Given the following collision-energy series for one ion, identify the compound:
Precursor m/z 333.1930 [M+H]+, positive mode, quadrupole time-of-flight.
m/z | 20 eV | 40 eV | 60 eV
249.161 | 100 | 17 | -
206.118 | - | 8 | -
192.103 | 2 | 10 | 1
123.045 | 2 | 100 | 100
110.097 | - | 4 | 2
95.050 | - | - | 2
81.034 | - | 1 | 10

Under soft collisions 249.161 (C14H21N2O2+) leads; under hard collisions 123.045 (C7H7O2+) leads.
1. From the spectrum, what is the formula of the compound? C17H24N4O3
2. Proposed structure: Cc1cc(C(=O)NC2CCN(C(C)c3nnc(C)o3)CC2)c(C)o1
